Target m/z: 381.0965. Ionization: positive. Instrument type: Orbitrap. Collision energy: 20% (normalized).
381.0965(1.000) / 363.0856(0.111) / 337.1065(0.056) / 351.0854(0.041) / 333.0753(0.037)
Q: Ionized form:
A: [M+H]+
Q: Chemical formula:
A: C21H16O7
Q: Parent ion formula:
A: C21H17O7+
Q: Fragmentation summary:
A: 363.0856 C21H15O6+, 351.0854 C20H15O6+, 337.1065 C20H17O5+, 333.0753 C20H13O5+
Q: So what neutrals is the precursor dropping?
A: H2O (water) to 363.0856, CH2O (formaldehyde) to 351.0854, CO2 (carbon dioxide) to 337.1065
Q: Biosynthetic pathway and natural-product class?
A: Shikimates and Phenylpropanoids > Lignans
Q: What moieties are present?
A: lactone, phenol, methoxy, benzene ring
Q: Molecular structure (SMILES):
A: COc1cc2c(O)c3c(c(-c4ccc5c(c4)OCO5)c2cc1OC)C(=O)OC3
Q: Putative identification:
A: Diphyllin
Q: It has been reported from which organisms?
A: Cleistanthus collinus, Justicia procumbens, Taiwania cryptomerioides, among others
